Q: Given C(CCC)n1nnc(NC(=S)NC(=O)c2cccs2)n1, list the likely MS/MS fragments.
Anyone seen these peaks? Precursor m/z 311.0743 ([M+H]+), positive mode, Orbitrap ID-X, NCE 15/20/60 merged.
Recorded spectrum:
over 30% | 110.990 [C5H3OS+]
5 to 30% | 126.967, 128.002 [C2H2N5S+], 184.065 [C6H10N5S+], 311.073 [C11H15N6OS2+]
up to 5% | 84.985 [C2HN2S+], 100.075, 128.016 [C5H6NOS+]
